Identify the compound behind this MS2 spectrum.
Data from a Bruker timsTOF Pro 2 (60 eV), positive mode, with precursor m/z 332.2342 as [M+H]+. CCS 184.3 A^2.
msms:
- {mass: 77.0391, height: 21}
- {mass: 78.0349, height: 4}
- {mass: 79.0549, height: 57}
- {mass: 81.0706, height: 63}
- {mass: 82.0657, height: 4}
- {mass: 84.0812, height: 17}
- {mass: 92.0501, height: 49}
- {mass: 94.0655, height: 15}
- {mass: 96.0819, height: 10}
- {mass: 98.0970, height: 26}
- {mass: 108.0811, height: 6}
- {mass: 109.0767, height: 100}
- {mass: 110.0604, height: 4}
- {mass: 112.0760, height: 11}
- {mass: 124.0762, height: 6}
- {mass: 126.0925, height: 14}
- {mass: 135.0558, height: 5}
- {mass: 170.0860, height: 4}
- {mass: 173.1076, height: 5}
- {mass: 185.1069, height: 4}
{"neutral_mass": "331.2260", "fragments": "109.0767 C6H9N2+, 98.0970 C6H12N+, 94.0655 C6H8N+, 92.0501 C6H6N+, 84.0812 C5H10N+, 81.0706 C6H9+, 79.0549 C6H7+, 77.0391 C6H5+", "formula": "C19H29N3O2", "rdbe": "7", "smiles": "O(C)CC1(CN2CCC(C(=O)Nc3cccc(C)n3)CC2)CCC1", "name": "1-{[1-(methoxymethyl)cyclobutyl]methyl}-N-(6-methylpyridin-2-yl)piperidine-4-carboxamide"}
